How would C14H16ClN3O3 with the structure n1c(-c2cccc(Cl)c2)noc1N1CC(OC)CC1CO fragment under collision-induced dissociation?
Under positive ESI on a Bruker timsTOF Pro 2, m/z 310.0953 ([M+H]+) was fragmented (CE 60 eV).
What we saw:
111.000 100 C6H4Cl+
80.050 78 C5H6N+
82.066 50 C5H8N+
82.030 23
67.042 21 C4H5N+
75.024 21 C6H3+
100.040 13
126.056 10
70.029 9 C3H4NO+
74.016 6 C6H2+
99.000 6
139.006 5
179.002 4 C8H4ClN2O+
83.051 4 C5H7O+
98.061 4 C5H8NO+
65.040 3 C5H5+
